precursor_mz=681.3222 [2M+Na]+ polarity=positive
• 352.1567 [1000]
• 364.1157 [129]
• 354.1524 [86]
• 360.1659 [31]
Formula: C16H27NO4S. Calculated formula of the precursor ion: C32H54N2NaO8S2+. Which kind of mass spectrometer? Bruker timsTOF Pro 2. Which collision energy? 40 eV. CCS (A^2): 262.2.
